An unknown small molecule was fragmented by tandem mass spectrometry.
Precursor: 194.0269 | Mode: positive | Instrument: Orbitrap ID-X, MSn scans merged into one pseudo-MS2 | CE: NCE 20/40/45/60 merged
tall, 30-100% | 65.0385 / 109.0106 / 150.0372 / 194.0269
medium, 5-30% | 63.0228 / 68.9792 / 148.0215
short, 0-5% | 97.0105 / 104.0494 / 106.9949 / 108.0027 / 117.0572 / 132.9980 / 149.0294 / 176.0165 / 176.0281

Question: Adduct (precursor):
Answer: [M+H]+
Question: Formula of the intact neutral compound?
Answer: C9H7NO2S
Question: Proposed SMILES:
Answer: Cc1nc2ccc(C(=O)O)cc2s1
